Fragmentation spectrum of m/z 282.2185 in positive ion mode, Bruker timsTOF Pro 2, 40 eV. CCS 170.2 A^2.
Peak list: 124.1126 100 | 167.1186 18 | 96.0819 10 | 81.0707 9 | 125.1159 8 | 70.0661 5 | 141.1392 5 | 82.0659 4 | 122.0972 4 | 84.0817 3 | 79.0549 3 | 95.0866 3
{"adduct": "[M+H]+", "formula": "C15H27N3O2", "smiles": "CC(CO)(NC(=O)NC1CCN(C2CC2)CC1)C1CC1"}
